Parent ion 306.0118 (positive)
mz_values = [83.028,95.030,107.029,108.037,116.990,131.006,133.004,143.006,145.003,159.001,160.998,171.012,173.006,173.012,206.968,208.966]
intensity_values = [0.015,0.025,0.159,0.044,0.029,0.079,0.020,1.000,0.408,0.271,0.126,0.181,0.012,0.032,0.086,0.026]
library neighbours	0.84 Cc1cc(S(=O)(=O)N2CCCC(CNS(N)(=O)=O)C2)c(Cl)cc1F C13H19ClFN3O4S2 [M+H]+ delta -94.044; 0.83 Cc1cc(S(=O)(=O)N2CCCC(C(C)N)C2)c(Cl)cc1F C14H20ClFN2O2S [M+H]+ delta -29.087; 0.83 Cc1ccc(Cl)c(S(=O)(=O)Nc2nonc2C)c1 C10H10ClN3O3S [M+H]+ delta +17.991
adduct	[M+H]+
formula	C10H9ClFN3O3S
fragments	206.968 C7H5ClFO2S+; 143.006 C7H5ClF+; 131.006 C6H5ClF+; 108.037 C7H5F+; 107.029 C7H4F+
smiles	n1onc(C)c1NS(=O)(=O)c1cc(C)c(F)cc1Cl
instrument	Bruker timsTOF Pro 2
collision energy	40 eV
ccs	159.2
